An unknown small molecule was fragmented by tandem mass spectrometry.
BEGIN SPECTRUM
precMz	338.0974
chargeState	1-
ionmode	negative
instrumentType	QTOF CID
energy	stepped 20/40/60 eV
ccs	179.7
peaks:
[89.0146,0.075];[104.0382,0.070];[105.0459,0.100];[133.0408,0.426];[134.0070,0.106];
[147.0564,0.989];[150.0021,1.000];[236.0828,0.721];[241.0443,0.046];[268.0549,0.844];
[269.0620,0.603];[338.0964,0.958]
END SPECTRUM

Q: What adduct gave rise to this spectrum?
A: [M-H]-
Q: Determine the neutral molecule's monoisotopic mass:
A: 339.1041
Q: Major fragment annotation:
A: 268.0549 C14H10N3OS-, 150.0021 C7H4NOS-, 147.0564 C8H7N2O-
Q: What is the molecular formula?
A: C18H17N3O2S
Q: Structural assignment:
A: C=CCSc1ccccc1NC(=O)Cn1ccc(C)c(C#N)c1=O
